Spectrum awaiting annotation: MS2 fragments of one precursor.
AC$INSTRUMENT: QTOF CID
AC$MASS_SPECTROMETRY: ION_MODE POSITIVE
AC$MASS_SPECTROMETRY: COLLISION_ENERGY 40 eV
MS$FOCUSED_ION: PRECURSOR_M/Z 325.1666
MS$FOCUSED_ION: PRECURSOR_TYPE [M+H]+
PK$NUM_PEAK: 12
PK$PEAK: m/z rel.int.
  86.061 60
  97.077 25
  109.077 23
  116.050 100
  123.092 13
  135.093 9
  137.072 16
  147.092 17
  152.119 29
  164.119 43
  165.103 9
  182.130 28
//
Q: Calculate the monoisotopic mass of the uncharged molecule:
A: 324.1586
Q: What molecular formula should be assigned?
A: C18H20N4O2
Q: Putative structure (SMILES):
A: Cc1c(C2OCCC2NC(=O)Cc2ccc(C#N)cc2)cnn1C
Q: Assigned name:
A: 2-(4-cyanophenyl)-N-[(2R,3S)-2-(1,5-dimethyl-1H-pyrazol-4-yl)oxolan-3-yl]acetamide
